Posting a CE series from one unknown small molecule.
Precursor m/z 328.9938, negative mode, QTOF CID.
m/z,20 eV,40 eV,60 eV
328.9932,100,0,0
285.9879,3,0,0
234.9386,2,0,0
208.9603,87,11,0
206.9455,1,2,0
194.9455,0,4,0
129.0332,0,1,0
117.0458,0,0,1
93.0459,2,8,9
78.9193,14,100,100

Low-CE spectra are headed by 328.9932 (C15H10BrN2O2-); high-CE spectra are headed by 78.9193 (Br-).
PRECURSOR_TYPE: [M-H]-. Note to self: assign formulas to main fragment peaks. 208.9603 C9H6BrO-, 78.9193 Br-. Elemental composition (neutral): C15H11BrN2O2. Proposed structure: O=C(Nc1ccncc1)C1=Cc2cc(Br)ccc2OC1.
